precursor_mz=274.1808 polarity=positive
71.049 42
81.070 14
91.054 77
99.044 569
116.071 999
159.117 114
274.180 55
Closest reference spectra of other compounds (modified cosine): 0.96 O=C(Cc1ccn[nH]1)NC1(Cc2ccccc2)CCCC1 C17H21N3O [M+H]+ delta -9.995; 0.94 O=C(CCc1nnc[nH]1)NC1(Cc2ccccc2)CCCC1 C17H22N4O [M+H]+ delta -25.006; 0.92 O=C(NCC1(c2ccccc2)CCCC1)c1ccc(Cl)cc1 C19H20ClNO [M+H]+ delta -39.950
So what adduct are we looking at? [M+H]+
Monoisotopic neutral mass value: 273.1729
Which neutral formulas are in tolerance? C14H24FNO3 (-1.8 ppm), C17H23NO2 (+2.4 ppm), C10H20FN7O (+8.0 ppm); 8 CHNOPSFCl formulas within 10 ppm
Formula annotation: C17H23NO2
Main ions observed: 159.117 C12H15+; 116.071 C5H10NO2+; 99.044 C5H7O2+
How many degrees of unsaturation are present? 7
In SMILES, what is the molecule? O=C(NC1(Cc2ccccc2)CCCC1)C1CCOC1
Instrument: Bruker timsTOF Pro 2
Which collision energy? 20 eV
CCS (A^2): 161.9
